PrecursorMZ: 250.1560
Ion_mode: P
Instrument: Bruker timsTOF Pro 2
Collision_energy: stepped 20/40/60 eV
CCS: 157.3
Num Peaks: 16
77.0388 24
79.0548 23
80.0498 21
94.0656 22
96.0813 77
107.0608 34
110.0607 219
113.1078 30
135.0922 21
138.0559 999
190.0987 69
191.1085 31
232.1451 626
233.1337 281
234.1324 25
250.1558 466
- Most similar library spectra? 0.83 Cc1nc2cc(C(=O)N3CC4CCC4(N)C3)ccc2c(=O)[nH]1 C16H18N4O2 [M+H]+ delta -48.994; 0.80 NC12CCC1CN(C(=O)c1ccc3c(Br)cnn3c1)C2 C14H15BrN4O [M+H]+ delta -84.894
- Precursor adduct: [M+H]+
- Exact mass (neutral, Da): 249.1477
- Anyone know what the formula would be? C13H19N3O2
- Product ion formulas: 232.1451 C13H18N3O+; 138.0559 C7H8NO2+; 110.0607 C6H8NO+
- Note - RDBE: 6
- functional_groups: amide; primary amine; pyrrolidine
- Enter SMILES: Cc1cc(CCC(=O)N2CC3CCC3(N)C2)no1
- Molecule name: rac-1-[(1R,5S)-1-amino-3-azabicyclo[3.2.0]heptan-3-yl]-3-(5-methyl-1,2-oxazol-3-yl)propan-1-one
